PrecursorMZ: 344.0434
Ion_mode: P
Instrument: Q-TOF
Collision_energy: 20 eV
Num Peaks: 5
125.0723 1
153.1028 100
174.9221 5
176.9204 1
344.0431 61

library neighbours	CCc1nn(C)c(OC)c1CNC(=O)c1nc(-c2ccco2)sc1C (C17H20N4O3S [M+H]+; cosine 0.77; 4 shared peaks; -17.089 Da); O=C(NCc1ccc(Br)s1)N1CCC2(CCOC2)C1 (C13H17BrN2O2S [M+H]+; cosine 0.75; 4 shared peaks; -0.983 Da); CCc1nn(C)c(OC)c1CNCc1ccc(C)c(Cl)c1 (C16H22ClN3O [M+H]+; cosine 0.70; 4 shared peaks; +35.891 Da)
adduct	[M+H]+
formula	C13H18BrN3OS
fragments	174.9221 C5H4BrS+; 153.1028 C8H13N2O+
groups	secondary amine, urea, pyrrolidine, thiophene, aryl bromide
smiles	O=C(NCc1ccsc1Br)N1CCC2CCC(C1)N2
name	N-[(2-bromothiophen-3-yl)methyl]-3,9-diazabicyclo[4.2.1]nonane-3-carboxamide
